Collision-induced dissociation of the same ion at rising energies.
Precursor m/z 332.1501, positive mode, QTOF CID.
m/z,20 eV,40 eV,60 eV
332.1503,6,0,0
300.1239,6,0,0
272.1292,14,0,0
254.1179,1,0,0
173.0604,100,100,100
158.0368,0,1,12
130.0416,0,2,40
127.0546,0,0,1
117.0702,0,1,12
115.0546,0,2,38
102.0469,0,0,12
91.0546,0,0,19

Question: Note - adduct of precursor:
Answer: [M+H]+
Question: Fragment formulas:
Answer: 272.1292 C16H18NO3+; 173.0604 C11H9O2+; 158.0368 C10H6O2+; 130.0416 C9H6O+; 117.0702 C9H9+; 115.0546 C9H7+; 102.0469 C8H6+; 91.0546 C7H7+
Question: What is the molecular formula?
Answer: C18H21NO5
Question: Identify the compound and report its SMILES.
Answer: CCc1ccc2occ(C(=O)NC3(C(=O)OC)CCOCC3)c2c1
Question: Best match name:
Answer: methyl 4-(5-ethyl-1-benzofuran-3-amido)oxane-4-carboxylate
